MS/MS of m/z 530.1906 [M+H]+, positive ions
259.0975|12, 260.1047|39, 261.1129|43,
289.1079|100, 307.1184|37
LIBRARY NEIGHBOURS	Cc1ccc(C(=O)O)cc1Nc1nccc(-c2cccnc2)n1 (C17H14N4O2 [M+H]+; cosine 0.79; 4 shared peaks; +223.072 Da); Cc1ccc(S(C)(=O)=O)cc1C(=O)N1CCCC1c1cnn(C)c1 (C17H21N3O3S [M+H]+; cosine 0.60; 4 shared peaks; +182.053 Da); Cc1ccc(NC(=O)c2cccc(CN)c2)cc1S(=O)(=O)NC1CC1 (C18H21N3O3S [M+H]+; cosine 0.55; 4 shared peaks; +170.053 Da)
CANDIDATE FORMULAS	C28H22F3N7O (-0.9 ppm), C23H33F5NO3PS (-1.1 ppm), C21H37ClNO10P (-2.0 ppm), C16H34F2N3O12P (-2.8 ppm), C15H37Cl2N7O7S (-3.6 ppm); 216 CHNOPSFCl formulas within 5 ppm
FORMULA	C28H22F3N7O
FRAGMENTS	289.1079 C17H13N4O+; 261.1129 C16H13N4+; 259.0975 C16H11N4+
RDBE	20
CLASS	Anilides
NAME	Nilotinib
SMILES	Cc1cn(-c2cc(NC(=O)c3ccc(C)c(Nc4nccc(-c5cccnc5)n4)c3)cc(C(F)(F)F)c2)cn1
INSTRUMENT	Orbitrap ID-X
COLLISION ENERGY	NCE 45
